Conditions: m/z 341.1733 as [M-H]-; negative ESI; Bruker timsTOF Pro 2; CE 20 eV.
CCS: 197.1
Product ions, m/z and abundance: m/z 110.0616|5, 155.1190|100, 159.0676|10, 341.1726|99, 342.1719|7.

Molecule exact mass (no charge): 342.1804
What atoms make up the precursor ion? C17H21N6O2-
Fragment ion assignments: 159.0676 C8H7N4-; 155.1190 C8H15N2O-; 110.0616 C6H8NO-
Assign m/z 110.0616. C6H8NO-
Precursor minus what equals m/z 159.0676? C9H14N2O2
Formula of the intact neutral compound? C17H22N6O2
Unsaturation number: 10
Which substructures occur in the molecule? amide; urea; pyridine; piperidine; pyrazole
Canonical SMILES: CCNC(=O)C1CCCN(C(=O)Nc2ccc(-n3cccn3)nc2)C1
